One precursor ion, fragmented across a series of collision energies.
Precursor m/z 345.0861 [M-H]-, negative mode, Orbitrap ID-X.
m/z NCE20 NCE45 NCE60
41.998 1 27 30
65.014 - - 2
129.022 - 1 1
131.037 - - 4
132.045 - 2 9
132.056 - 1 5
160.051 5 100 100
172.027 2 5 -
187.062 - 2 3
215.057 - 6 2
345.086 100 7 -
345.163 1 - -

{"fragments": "41.998 CNO-", "formula": "C15H15ClN6O2", "smiles": "CCn1cc(Cl)c(C(=O)N2CCc3nc4cc[nH]n4c(=O)c3C2)n1"}
